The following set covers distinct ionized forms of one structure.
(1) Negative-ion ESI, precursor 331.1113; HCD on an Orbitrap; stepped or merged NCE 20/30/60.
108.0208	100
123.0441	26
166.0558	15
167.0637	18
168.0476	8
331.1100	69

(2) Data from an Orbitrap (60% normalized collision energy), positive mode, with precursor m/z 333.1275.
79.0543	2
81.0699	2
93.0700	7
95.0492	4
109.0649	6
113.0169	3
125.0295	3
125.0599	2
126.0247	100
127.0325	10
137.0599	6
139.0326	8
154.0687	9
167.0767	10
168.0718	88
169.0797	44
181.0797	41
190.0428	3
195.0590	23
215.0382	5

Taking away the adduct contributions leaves 332.1186 from 331.1113 as [M-H]-, 332.1202 from 333.1275 as [M+H]+.
Formula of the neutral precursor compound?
C17H20N2O3S
Major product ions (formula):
from the [M+H]+ precursor, 195.0590 C9H11N2OS+; 181.0797 C9H13N2S+; 169.0797 C8H13N2S+; 168.0718 C8H12N2S+; 126.0247 C5H6N2S+
Enter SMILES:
COc1ccc(OCC(=O)Nc2nc3c(s2)CC(C)CC3)cc1
